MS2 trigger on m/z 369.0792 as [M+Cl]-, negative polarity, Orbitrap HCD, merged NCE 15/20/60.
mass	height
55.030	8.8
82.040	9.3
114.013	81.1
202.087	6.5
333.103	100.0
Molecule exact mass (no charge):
334.1100
Candidate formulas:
C13H20F2N4S2 (+0.2 ppm), C15H18N4O3S (-0.5 ppm), C14H26Cl2F2S (-0.7 ppm), C8H24ClN6O2PS (-2.9 ppm), C12H19FN4O4S (-3.9 ppm); 40 CHNOPSFCl formulas within 5 ppm
Which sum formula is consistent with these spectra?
C15H18N4O3S
What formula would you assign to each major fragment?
333.103 C15H17N4O3S-; 202.087 C12H12NO2-; 114.013 C3H4N3S-; 82.040 C3H4N3-
NEUTRAL_LOSSES:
ClH (hydrogen chloride) to 333.103
Suggested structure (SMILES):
CC(C)OC(=O)c1cccc(NC(=O)CSc2nncn2C)c1
What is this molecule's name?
isopropyl 3-({[(4-methyl-4H-1,2,4-triazol-3-yl)sulfanyl]acetyl}amino)benzoate
